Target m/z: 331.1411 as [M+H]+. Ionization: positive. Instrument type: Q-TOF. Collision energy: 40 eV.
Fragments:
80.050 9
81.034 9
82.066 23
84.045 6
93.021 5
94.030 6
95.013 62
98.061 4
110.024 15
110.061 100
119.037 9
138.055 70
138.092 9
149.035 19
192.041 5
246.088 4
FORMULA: C16H18N4O4
SMILES: O=C(NCc1noc(-c2ccco2)n1)C1(C(=O)NC2CC2)CCC1
